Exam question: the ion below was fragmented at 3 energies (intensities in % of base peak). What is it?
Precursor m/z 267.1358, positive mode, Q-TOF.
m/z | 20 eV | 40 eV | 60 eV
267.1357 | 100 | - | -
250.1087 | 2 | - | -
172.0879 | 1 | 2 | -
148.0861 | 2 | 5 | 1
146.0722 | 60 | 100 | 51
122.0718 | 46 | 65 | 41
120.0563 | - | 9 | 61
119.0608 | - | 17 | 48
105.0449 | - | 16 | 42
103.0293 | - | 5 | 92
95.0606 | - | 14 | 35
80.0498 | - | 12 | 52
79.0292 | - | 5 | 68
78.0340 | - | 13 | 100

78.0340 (C5H4N+) becomes the base peak at high energy, while 267.1357 (C14H15N6+) holds that role at low energy.
1. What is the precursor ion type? [M+H]+
2. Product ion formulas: 146.0722 C8H8N3+; 122.0718 C6H8N3+; 120.0563 C6H6N3+; 119.0608 C7H7N2+; 105.0449 C6H5N2+; 103.0293 C6H3N2+; 80.0498 C5H6N+; 79.0292 C4H3N2+
3. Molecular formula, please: C14H14N6
4. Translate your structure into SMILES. N#Cc1cccnc1N1CCN(c2ncccn2)CC1
